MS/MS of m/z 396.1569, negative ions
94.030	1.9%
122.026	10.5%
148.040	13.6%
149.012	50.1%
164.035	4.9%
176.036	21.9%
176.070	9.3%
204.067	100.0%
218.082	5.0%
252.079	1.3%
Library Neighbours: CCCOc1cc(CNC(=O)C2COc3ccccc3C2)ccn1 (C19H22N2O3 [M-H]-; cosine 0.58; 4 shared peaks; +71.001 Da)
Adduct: [M+HCOO]-
Formula: C20H21N3O3
Fragments: 218.082 C12H12NO3-; 204.067 C11H10NO3-; 176.036 C9H6NO3-; 164.035 C8H6NO3-; 148.040 C8H6NO2-
Groups: amide, methoxy, benzene ring, pyridine, imidazole
Smiles: COc1ccc(NC(=O)C2CCC2)cc1OCc1cn2ccccc2n1
Name: N-[3-({imidazo[1,2-a]pyridin-2-yl}methoxy)-4-methoxyphenyl]cyclobutanecarboxamide
Instrument: Bruker timsTOF Pro 2
Collision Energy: 60 eV
Ccs: 197.8
